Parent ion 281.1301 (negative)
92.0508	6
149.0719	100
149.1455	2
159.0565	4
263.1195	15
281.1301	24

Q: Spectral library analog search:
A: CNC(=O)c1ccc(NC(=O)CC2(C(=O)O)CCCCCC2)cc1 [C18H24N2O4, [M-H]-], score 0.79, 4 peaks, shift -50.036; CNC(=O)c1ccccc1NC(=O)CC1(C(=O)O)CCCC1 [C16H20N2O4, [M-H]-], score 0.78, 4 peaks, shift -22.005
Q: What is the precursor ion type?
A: [M-H]-
Q: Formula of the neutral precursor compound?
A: C17H18N2O2
Q: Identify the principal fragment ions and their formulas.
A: 263.1195 C17H15N2O-, 159.0565 C9H7N2O-, 149.0719 C8H9N2O-, 92.0508 C6H6N-
Q: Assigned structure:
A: CNC(=O)c1ccccc1NC(=O)CCc1ccccc1
Q: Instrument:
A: Bruker timsTOF Pro 2
Q: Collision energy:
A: 20 eV
Q: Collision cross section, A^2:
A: 170.4
